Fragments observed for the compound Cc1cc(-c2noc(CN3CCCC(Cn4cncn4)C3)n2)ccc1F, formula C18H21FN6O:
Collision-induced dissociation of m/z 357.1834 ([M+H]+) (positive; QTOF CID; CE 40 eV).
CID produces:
110.0974[10.6%]
136.0875[11.3%]
163.0670[2.3%]
179.1297[100.0%]
